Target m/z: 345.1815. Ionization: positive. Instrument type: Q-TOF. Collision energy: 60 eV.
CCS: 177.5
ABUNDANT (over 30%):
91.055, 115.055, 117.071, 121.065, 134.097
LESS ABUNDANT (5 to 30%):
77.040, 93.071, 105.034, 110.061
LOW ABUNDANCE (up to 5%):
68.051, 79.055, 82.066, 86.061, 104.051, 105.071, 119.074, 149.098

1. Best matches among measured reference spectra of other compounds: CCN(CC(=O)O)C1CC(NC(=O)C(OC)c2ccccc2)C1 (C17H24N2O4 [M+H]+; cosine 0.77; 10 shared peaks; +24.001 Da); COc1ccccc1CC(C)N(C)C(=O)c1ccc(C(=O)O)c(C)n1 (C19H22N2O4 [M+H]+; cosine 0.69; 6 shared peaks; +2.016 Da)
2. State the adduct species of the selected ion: [M+H]+
3. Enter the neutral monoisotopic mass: 344.1736
4. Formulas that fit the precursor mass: C19H24N2O4 (+1.8 ppm), C16H28ClF3O2 (+3.6 ppm), C16H25F5O2 (-9.4 ppm); 52 CHNOPSFCl formulas within 10 ppm
5. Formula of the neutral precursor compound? C19H24N2O4
6. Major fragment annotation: 134.097 C9H12N+, 121.065 C8H9O+, 117.071 C9H9+
7. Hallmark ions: 77.040 = phenyl
8. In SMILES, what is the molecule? CCC(NC(=O)CCc1c(C)noc1C)(C(=O)OC)c1ccccc1
